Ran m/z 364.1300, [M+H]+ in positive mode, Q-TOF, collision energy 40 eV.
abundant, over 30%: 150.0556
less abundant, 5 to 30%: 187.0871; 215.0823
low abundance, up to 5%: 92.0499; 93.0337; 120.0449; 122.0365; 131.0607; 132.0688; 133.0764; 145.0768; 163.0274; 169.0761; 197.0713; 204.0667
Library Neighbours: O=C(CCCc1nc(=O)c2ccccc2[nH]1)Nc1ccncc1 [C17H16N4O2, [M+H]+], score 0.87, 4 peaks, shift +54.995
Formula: C20H17N3O4
Smiles: O=C(Nc1cccc2[nH]ccc12)C1CC(=O)N(c2ccc3c(c2)OCO3)C1
